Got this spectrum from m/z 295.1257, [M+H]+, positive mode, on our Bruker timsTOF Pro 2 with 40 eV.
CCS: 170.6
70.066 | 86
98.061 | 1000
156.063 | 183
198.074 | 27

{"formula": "C15H16F2N2O2", "smiles": "O=C1CCCC(CC(=O)N2CCc3c(F)cc(F)cc32)N1"}
